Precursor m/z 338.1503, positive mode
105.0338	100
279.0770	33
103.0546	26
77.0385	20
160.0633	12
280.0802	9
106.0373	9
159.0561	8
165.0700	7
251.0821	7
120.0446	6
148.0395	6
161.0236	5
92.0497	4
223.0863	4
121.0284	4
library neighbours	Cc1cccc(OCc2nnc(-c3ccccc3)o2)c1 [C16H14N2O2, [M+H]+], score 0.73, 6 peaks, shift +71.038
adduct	[M+H]+
candidate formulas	C19H19N3O3 (+1.1 ppm), C11H23N5O5S (+3.1 ppm), C11H23F4N3O2S (-5.0 ppm), C15H15N9O (+9.1 ppm); 50 CHNOPSFCl formulas within 10 ppm
formula	C19H19N3O3
fragments	279.0770 C16H11N2O3+, 160.0633 C9H8N2O+, 159.0561 C9H7N2O+, 105.0338 C7H5O+, 77.0385 C6H5+
diagnostic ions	105.0338 = benzoyl; 77.0385 = phenyl
smiles	CCN(C)C(=O)c1cccc(OCc2nnc(-c3ccccc3)o2)c1
instrument	Bruker timsTOF Pro 2
collision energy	40 eV
ccs	181.0
